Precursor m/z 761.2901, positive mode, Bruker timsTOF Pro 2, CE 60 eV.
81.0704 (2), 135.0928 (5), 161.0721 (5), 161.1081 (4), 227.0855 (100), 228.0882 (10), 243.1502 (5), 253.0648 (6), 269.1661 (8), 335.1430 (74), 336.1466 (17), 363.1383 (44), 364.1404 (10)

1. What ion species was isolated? [2M+H]+
2. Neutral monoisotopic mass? 380.1406
3. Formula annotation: C18H24N2O5S
4. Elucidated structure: Cc1ccc(NC(=O)C2CCCC(C(=O)O)C2)cc1N1CCCS1(=O)=O
